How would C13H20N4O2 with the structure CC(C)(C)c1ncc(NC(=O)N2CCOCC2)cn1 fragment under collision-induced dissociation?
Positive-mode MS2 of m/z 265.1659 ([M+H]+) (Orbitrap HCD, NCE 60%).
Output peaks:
INTENSE, >30%: m/z 163.0739 [C8H9N3O+], 178.0975 [C9H12N3O+]
MODERATE, 5-30%: m/z 57.0698 [C4H9+], 122.0348 [C5H4N3O+], 137.0708, 148.0504 [C7H6N3O+], 162.0661 [C8H8N3O+]
